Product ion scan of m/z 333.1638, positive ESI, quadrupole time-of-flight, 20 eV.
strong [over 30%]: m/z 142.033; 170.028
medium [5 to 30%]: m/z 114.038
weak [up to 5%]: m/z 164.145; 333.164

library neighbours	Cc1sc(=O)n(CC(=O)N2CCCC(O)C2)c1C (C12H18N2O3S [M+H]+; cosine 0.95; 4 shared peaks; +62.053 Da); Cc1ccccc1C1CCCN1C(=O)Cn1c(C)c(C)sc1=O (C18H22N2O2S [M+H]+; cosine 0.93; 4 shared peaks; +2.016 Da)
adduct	[M+H]+
formula	C18H24N2O2S
smiles	O=c1sc(C)c(C)n1CC(=O)N(c1cc(C)ccc1C)C(C)C
name	2-(4,5-dimethyl-2-oxo-2,3-dihydro-1,3-thiazol-3-yl)-N-(2,5-dimethylphenyl)-N-(propan-2-yl)acetamide
